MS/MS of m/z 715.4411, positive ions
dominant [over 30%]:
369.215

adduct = [2M+Na]+
formula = C20H30N2O3
fragments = 369.215 C20H30N2NaO3+
instrument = Bruker timsTOF Pro 2
collision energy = 40 eV
ccs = 278.1
